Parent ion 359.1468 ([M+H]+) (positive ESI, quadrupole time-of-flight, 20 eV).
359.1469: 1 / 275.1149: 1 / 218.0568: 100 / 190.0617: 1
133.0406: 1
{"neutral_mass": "358.1390", "formula": "C16H18N6O4", "fragments": "218.0568 C10H8N3O3+", "rdbe": "11", "smiles": "Cc1noc(COc2ccc(C(=O)N(C)C(C)c3nc(C)no3)cn2)n1"}
